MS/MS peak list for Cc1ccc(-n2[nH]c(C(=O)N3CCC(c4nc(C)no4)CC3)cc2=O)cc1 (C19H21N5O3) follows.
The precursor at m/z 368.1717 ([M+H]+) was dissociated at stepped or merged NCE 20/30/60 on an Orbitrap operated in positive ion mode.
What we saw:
**Abundant [>30%]** 219.0764
**Less abundant [5-30%]** 79.0541 130.0650 146.0599 201.0659 368.1710
**Low abundance [<5%]** 53.0022 68.0130 91.0542 103.0541 106.0650 118.0650 145.0759 158.0474
